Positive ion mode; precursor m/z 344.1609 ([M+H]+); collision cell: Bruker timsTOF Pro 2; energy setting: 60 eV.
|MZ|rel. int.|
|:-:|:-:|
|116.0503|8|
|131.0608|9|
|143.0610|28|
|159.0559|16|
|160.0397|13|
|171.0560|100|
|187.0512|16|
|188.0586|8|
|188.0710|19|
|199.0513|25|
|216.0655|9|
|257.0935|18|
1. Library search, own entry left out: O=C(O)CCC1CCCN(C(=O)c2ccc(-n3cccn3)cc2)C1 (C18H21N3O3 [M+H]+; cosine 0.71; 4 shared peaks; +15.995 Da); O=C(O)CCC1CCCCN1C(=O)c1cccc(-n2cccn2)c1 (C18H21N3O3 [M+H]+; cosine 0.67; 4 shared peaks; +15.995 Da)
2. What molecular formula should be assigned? C18H21N3O4
3. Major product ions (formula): 199.0513 C11H7N2O2+, 171.0560 C10H7N2O+, 143.0610 C9H7N2+
4. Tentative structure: Cn1cc(C(=O)N2CCOCC2)c(-c2ccc3c(c2)OCCCO3)n1
